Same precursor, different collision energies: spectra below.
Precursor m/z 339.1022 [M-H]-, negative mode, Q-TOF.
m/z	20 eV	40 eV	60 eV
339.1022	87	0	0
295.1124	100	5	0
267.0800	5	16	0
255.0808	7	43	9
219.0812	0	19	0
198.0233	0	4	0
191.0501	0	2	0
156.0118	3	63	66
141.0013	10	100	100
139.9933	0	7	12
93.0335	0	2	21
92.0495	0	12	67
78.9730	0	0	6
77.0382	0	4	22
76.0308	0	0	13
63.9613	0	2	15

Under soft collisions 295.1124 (C14H19N2O3S-) leads; under hard collisions 141.0013 (C6H5O2S-) leads.
Key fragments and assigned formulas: 295.1124 C14H19N2O3S-; 267.0800 C12H15N2O3S-; 255.0808 C11H15N2O3S-; 219.0812 C8H15N2O3S-; 156.0118 C6H6NO2S-; 141.0013 C6H5O2S-; 139.9933 C6H4O2S-; 93.0335 C6H5O-. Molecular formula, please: C15H20N2O5S. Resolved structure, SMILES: O=C(O)c1ccc(S(=O)(=O)NCC2CN(C3CC3)CCO2)cc1.
